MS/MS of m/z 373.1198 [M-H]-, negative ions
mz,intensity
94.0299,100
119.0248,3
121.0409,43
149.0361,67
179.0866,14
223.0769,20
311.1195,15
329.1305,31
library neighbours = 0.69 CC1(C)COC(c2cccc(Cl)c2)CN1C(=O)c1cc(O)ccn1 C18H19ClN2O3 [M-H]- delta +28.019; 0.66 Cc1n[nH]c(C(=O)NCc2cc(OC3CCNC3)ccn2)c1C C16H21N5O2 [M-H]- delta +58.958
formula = C22H18N2O4
fragments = 149.0361 C7H5N2O2-; 121.0409 C6H5N2O-; 94.0299 C5H4NO-
rdbe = 15
smiles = O=C(NCc1cccc(=O)[nH]1)c1ccc2c(c1)CC(c1ccccc1)OC2=O
instrument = Bruker timsTOF Pro 2
collision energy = 40 eV
ccs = 195.9
